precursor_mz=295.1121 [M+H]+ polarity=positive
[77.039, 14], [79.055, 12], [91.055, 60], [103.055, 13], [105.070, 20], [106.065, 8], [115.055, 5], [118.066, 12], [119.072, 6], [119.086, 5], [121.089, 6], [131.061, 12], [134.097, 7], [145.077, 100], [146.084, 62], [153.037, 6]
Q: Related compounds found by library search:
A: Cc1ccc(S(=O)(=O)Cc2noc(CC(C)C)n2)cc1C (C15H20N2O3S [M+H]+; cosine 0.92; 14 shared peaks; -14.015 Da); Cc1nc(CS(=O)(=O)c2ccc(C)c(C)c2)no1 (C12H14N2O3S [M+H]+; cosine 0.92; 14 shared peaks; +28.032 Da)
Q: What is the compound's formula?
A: C14H18N2O3S
Q: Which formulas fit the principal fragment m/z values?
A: 105.070 C8H9+; 91.055 C7H7+; 77.039 C6H5+
Q: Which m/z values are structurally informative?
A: 77.039 = phenyl
Q: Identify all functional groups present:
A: sulfone, benzene ring
Q: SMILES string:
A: O=S(=O)(Cc1noc(CCC)n1)c1ccc(C)c(C)c1
Q: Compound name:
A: 3-[(3,4-dimethylbenzenesulfonyl)methyl]-5-propyl-1,2,4-oxadiazole
Q: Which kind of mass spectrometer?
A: Bruker timsTOF Pro 2
Q: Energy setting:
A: 60 eV
Q: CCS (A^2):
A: 169.2
